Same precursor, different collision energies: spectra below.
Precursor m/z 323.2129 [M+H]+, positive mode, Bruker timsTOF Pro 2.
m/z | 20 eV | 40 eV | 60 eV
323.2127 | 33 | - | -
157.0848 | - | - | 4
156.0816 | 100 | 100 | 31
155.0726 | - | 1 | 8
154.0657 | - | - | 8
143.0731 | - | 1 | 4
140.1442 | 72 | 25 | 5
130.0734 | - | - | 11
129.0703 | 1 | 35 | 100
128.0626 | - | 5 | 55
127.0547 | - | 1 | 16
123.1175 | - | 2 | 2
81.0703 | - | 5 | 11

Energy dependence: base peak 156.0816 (C11H10N+) at low CE -> 129.0703 (C10H9+) at high CE.
- Fragmentation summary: 156.0816 C11H10N+, 140.1442 C9H18N+, 129.0703 C10H9+, 128.0626 C10H8+, 127.0547 C10H7+, 81.0703 C6H9+
- Give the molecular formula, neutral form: C21H26N2O
- SMILES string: O=C(CNc1cccc2ccccc12)N1CCCC2CCCCC21
- Name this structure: 1-(decahydroquinolin-1-yl)-2-[(naphthalen-1-yl)amino]ethan-1-one
